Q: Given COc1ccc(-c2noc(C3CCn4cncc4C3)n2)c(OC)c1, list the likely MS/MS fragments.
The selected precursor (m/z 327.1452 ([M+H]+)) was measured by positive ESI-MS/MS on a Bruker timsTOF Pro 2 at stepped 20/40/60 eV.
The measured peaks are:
(77.0388 4) <C6H5+>
(81.0451 6) <C4H5N2+>
(94.0656 7) <C6H8N+>
(104.0498 5) <C7H6N+>
(121.0767 64) <C7H9N2+>
(149.0716 7) <C8H9N2O+>
(327.1457 100) <C17H19N4O3+>
